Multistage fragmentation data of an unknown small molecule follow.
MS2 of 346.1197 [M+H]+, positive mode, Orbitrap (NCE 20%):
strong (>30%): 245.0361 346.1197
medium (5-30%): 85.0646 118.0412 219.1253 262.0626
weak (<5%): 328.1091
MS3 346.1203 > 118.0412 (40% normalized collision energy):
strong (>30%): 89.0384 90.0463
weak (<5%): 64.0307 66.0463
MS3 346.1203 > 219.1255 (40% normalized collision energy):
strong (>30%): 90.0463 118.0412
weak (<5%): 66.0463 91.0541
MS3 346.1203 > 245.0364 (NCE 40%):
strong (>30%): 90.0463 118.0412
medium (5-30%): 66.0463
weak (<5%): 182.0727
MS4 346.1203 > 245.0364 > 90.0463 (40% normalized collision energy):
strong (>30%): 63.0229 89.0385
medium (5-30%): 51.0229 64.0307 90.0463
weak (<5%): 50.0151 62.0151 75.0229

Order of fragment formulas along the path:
C19H21ClNO3+ -(C6H4ClO)-> C13H17NO2+
C19H21ClNO3+ -(C5H11NO)-> C14H10ClO2+ -(C7H4ClO2)-> C7H6+
1. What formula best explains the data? C19H20ClNO3
2. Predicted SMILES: c1cc(COc2ccc(Cl)cc2)ccc1C(=O)NCC1CCCO1
